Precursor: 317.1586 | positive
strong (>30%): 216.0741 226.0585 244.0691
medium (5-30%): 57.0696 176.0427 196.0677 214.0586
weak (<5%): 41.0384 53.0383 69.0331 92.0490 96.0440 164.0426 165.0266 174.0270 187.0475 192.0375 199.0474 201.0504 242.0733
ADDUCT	[M+H]+
NEUTRAL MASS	316.1511
CANDIDATE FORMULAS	C14H19F3N4O (+0.7 ppm), C16H25FO3S (+1.5 ppm), C15H24O7 (-2.8 ppm), C12H24N6S2 (+3.0 ppm); 20 CHNOPSFCl formulas within 5 ppm
FORMULA	C14H19F3N4O
GROUPS	amide, pyrrolidine, pyrimidine, trifluoromethyl
SMILES	CC(C)(C)NC(=O)C1CCN(c2nccc(C(F)(F)F)n2)C1
NAME	N-tert-butyl-1-[4-(trifluoromethyl)pyrimidin-2-yl]pyrrolidine-3-carboxamide
INSTRUMENT	Orbitrap ID-X
COLLISION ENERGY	NCE 60
